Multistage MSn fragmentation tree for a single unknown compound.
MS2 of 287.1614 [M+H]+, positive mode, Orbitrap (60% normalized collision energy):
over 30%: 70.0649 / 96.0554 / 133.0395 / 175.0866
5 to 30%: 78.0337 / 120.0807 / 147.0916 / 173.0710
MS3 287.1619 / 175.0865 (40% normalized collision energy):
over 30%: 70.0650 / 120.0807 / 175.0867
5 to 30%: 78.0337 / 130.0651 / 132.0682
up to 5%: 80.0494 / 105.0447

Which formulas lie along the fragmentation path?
C14H19N6O+, minus C4H8N4 gives C10H11N2O+
1. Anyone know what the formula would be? C14H18N6O
2. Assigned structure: Cn1ncc(CNC(=O)c2ccc(N3CCCC3)nc2)n1
